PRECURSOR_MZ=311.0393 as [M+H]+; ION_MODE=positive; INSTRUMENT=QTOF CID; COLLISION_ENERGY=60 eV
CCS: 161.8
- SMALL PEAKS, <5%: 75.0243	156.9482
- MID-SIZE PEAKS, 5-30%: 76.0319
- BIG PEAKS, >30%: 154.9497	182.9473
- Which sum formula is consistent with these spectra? C13H15BrN2O2
- Notes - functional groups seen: amide, benzene ring, pyrrolidine, aryl bromide
- SMILES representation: CC1CN(C(=O)c2ccc(Br)cc2)CC1C(N)=O
